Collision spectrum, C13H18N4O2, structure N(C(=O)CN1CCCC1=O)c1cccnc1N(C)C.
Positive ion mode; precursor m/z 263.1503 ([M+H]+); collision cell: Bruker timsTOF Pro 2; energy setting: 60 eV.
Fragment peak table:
big peaks, > 30 %:
70.0659; 98.0601
mid-size peaks, 5–30 %:
68.0509; 78.0340; 80.0511; 81.0461; 82.0554; 93.0569; 94.0538; 95.0614; 106.0484; 108.0680; 123.0793; 123.0897; 133.0634; 134.0740; 138.1033; 159.0814; 172.0852; 173.0842
CCS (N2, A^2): 156.4
